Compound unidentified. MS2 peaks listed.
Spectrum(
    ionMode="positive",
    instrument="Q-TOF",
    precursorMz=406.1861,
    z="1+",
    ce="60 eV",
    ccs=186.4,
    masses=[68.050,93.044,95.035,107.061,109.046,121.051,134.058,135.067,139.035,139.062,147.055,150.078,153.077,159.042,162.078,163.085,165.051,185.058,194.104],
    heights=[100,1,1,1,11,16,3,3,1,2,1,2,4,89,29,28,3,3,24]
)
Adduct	[M+H]+
Neutral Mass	405.1776
Formula	C20H22F3N5O
Rdbe	11
Groups	methoxy, benzene ring, pyrimidine, trifluoromethyl
Smiles	COCc1cc(N(C)C2CCCC2c2ccc(C(F)(F)F)cc2)n2ncnc2n1
